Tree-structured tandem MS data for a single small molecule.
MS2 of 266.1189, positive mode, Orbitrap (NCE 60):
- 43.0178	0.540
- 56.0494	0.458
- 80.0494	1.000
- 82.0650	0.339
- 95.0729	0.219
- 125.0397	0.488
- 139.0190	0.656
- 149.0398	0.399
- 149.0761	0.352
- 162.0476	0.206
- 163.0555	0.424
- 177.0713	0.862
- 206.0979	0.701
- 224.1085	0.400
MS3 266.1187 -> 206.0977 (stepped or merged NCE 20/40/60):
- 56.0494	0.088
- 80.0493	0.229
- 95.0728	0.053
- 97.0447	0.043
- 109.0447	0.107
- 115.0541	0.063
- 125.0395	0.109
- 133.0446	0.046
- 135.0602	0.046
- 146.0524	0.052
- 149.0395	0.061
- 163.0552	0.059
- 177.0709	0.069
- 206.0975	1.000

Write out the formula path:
C14H17FNO3+ -(C2H4O2)-> C12H13FNO+
ADDUCT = [M+H]+
FORMULA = C14H16FNO3
SMILES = CC(=O)N1CCC(C(=O)c2cc(F)ccc2O)CC1
